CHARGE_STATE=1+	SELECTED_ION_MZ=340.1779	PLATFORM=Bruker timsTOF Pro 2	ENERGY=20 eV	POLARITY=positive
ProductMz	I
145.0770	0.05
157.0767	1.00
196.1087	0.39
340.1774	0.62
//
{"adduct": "[M+H]+", "formula": "C18H21N5O2", "fragments": "196.1087 C9H14N3O2+, 157.0767 C10H9N2+, 145.0770 C9H9N2+", "rdbe": "11", "smiles": "Cn1cc(OC2CN(Cc3nccn3-c3ccccc3)CC2O)cn1"}
